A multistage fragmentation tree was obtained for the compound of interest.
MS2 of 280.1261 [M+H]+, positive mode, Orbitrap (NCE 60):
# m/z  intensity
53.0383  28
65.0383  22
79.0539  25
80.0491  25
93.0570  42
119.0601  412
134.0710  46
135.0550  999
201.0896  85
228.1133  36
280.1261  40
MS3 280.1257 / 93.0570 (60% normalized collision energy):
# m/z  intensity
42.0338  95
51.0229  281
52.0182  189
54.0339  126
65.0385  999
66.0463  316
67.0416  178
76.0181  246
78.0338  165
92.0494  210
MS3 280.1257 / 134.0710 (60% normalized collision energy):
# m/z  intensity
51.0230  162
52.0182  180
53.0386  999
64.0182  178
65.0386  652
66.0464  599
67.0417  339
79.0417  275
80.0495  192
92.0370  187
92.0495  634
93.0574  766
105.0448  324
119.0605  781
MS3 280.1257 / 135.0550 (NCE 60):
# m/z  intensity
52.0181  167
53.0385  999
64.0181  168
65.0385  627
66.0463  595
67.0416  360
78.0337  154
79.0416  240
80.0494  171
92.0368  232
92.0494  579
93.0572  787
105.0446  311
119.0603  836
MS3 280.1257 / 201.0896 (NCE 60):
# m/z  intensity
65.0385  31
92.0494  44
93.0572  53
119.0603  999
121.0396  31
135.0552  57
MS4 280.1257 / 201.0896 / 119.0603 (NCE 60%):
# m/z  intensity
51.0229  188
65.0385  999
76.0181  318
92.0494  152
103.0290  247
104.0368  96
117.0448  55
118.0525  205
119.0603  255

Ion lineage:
C14H16F2N3O+, minus C8H9F2N2O gives C6H7N+
C14H16F2N3O+, minus C7H8F2O gives C7H8N3+
C14H16F2N3O+, minus C7H9F2N gives C7H7N2O+
C14H16F2N3O+, minus C3H5F2 gives C11H11N3O+, minus C4H4NO gives C7H7N2+
1. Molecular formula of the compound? C14H15F2N3O
2. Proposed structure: Cc1cncc(-c2noc(C3(C(F)F)CCCC3)n2)c1
